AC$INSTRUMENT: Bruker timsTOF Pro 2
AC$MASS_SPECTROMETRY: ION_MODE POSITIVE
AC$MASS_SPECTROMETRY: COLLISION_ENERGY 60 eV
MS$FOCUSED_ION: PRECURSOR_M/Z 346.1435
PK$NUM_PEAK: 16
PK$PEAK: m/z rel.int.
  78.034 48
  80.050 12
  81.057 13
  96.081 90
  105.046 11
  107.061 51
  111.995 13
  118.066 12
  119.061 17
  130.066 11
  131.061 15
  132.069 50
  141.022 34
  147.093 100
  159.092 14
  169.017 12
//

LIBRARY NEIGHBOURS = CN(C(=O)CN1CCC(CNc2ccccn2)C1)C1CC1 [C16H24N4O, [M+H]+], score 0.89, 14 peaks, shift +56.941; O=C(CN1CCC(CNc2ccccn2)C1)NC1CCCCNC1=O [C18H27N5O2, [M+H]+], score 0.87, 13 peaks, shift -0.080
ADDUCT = [M+H]+
CANDIDATE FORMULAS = C20H21F2NS (-0.2 ppm), C17H20ClN5O (+1.7 ppm), C10H16F5N7O (+7.5 ppm); 64 CHNOPSFCl formulas within 10 ppm
FORMULA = C17H20ClN5O
SMILES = O=C(CN1CCC(CNc2ccccn2)C1)Nc1ccc(Cl)cn1
